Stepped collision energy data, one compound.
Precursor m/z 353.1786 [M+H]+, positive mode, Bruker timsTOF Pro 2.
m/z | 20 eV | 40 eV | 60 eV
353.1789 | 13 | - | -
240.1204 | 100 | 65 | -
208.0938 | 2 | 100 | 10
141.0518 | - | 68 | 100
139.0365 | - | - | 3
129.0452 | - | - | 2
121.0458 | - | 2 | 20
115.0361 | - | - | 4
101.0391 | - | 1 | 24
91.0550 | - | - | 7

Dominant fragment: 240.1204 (C13H16F2NO+) at low energy, 141.0518 (C8H7F2+) at high energy.
- What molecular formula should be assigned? C17H22F2N4O2
- Proposed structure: CCn1c(C2CC(OC)CN2CCc2ccc(F)c(F)c2)n[nH]c1=O
